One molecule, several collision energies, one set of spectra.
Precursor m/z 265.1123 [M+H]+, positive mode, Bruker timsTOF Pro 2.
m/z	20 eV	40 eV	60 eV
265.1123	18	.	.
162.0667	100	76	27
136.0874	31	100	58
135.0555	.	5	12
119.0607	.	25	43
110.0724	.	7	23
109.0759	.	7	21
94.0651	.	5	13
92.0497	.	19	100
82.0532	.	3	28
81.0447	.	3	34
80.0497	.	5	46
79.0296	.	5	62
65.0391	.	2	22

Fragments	162.0667 C8H8N3O+, 136.0874 C7H10N3+, 119.0607 C7H7N2+, 82.0532 C4H6N2+, 81.0447 C4H5N2+, 80.0497 C5H6N+, 79.0296 C4H3N2+
Formula	C12H16N4OS
Smiles	C(=O)(NCC1CSC1)Nc1ccc(C2CC2)nn1
